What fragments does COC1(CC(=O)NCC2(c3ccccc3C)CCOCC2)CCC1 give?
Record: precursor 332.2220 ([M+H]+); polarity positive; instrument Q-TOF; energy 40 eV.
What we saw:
91.054 (20)
97.065 (13)
105.070 (45)
112.076 (11)
119.050 (100)
128.063 (11)
129.070 (10)
143.086 (63)
145.101 (16)
156.094 (11)
159.117 (7)
171.117 (17)
CCS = 181.6
